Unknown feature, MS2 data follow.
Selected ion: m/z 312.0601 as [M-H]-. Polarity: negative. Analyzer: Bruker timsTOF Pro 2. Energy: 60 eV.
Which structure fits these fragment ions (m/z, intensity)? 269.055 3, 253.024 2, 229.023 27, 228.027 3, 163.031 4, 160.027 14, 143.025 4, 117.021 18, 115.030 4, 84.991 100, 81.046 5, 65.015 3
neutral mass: 313.0674
fragments: 117.021 C7H3NO-; 84.991 CF3O-; 81.046 C4H5N2-; 65.015 C3HN2-
formula: C13H10F3N3O3
groups: amide, benzene ring, pyrimidine, trifluoromethyl
smiles: Cc1cc(NC(=O)c2ccc(OC(F)(F)F)cc2)nc(=O)[nH]1
